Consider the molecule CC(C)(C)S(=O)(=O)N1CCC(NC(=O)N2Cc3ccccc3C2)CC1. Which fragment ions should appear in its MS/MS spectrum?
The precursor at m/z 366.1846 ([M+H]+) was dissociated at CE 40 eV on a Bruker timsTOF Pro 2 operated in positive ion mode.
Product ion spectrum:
- Dominant (> 30 %): 112.0221,120.0813 [C8H10N+],127.0871 [C6H11N2O+]
- Intermediate (5–30 %): 84.0815 [C5H10N+],146.0608 [C9H8NO+],163.0873 [C9H11N2O+]
- Minor (≤ 5 %): 78.0345 [C5H4N+],80.0500 [C5H6N+],82.0658 [C5H8N+],91.0549 [C7H7+],93.0707 [C7H9+],195.0598
CCS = 185.2
